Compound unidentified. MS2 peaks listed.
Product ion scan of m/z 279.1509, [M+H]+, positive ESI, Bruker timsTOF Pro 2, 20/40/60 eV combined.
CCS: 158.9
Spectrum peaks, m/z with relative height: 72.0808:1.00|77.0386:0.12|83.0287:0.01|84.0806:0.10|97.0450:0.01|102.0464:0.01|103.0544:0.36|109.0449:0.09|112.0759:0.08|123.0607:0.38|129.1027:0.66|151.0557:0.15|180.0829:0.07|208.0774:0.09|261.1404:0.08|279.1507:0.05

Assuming [M+H]+, what neutral mass results? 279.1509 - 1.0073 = 278.1436 Da.
Got 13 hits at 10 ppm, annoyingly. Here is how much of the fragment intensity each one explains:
C15H19FN2O2 +2.0 ppm, 100%
C15H22N2OS -6.0 ppm, 73%
C18H18N2O +6.1 ppm, 73%
C8H16F2N8O +7.6 ppm, 81%
Since C15H19FN2O2 explains more fragment intensity than any rival, it was chosen (+2.0 ppm, RDBE 7).
Fragments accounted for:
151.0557 C9H8FO+, loss of C6H12N2O
129.1027 C6H13N2O+, loss of C9H7FO
123.0607 C8H8F+, loss of C7H12N2O2
103.0544 C8H7+, loss of C7H13FN2O2
84.0806 C5H10N+, loss of C10H10FNO2
77.0386 C6H5+, loss of C9H15FN2O2; phenyl
72.0808 C4H10N+, loss of C11H10FNO2
Which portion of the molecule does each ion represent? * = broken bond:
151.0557 *C(=O)CCc1cccc(F)c1
129.1027 *NCC(=O)N1CCCC1
123.0607 *CCc1cccc(F)c1
103.0544 *CCc1cccc(*)c1
The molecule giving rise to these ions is O=C(CCc1cccc(F)c1)NCC(=O)N1CCCC1 (C15H19FN2O2).
